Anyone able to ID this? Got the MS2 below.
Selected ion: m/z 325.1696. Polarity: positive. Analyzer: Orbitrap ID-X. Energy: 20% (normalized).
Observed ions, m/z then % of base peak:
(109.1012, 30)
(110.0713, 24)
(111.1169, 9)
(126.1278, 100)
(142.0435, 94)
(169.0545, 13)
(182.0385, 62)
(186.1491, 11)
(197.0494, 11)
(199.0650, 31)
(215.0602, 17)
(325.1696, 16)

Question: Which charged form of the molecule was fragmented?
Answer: [M+H]+
Question: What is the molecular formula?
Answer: C15H24N4O2S
Question: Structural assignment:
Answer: CC1CCCC(NC(=O)C[S+]([O-])c2n[nH]c(C3CC3)n2)C1C
